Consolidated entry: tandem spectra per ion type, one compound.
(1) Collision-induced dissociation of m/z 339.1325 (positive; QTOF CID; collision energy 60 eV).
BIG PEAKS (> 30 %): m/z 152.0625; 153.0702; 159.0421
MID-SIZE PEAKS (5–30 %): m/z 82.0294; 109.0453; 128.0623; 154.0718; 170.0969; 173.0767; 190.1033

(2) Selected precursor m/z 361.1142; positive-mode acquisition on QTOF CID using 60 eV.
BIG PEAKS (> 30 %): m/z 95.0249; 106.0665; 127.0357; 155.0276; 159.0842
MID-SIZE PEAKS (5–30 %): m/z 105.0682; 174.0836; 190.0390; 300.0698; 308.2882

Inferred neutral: 338.1252 from 339.1325 as [M+H]+, 338.1250 from 361.1142 as [M+Na]+
formula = C17H17F3N2O2
fragments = from the [M+H]+ precursor, 173.0767 C12H10F+, 170.0969 C12H12N+, 159.0421 C8H6F3+, 128.0623 C10H8+, 109.0453 C7H6F+
smiles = Cc1cc(C(=O)NC2CCCC2c2ccccc2C(F)(F)F)on1
